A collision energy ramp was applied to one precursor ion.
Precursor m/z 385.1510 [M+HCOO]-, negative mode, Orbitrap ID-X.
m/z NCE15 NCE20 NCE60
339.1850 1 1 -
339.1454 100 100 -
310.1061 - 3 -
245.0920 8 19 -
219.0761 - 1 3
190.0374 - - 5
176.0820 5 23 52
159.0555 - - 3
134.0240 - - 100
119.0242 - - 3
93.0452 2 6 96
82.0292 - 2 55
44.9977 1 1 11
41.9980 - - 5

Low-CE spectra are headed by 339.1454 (C18H19N4O3-); high-CE spectra are headed by 134.0240 (C7H4NO2-).
{"fragments": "339.1454 C18H19N4O3-, 245.0920 C13H13N2O3-, 176.0820 C9H10N3O-, 134.0240 C7H4NO2-, 93.0452 C5H5N2-, 82.0292 C4H4NO-", "formula": "C18H20N4O3", "smiles": "N1(c2cccnc2)CCN(C(=O)Nc2ccc(OCC)cc2)CC1=O"}
